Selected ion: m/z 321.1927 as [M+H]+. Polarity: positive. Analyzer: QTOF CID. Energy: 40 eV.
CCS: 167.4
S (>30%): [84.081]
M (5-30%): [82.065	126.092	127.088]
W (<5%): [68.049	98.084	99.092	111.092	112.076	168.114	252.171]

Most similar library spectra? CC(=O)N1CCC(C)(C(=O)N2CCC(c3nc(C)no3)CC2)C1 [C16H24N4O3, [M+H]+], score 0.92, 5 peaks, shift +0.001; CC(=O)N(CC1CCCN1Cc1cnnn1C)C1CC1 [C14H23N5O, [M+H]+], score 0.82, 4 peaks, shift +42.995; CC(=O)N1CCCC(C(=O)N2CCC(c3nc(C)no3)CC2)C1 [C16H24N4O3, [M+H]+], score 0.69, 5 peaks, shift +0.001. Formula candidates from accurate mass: C16H24N4O3 (+1.8 ppm), C14H29N2O4P (-3.3 ppm), C10H25N8O2P (+5.0 ppm), C14H21FN8 (-5.9 ppm); 18 CHNOPSFCl formulas within 10 ppm. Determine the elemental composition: C16H24N4O3. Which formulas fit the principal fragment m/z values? 127.088 C6H11N2O+; 126.092 C7H12NO+; 84.081 C5H10N+; 82.065 C5H8N+. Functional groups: amide, tertiary amine, piperazine, pyrrolidine. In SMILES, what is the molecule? CC(=O)N1CCC(C)(C(=O)N2CCN(Cc3ccon3)CC2)C1.
